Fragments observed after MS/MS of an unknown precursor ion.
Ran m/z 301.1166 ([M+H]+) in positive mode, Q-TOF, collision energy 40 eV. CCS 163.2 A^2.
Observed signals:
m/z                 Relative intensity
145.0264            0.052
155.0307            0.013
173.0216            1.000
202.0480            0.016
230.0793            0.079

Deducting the [M+H]+ adduct from the precursor gives 301.1166 - 1.0073 = 300.1093 Da.
Formula: C14H15F3N2O2, +2.5 ppm, RDBE 7 (one of 41 candidates at 10 ppm).
Annotated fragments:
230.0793 C11H11F3NO+, loss of C3H5NO
173.0216 C8H4F3O+, loss of C6H12N2O
145.0264 C7H4F3+, loss of C7H12N2O2
For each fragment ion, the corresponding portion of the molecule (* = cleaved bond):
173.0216 *C(=O)c1cccc(C(F)F)c1F
145.0264 *c1cccc(C(F)F)c1F
Structure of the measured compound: 4-[3-(difluoromethyl)-2-fluorobenzoyl]-3-methyl-1,4-diazepan-2-one, C14H15F3N2O2, CC1C(=O)NCCCN1C(=O)c1cccc(C(F)F)c1F.
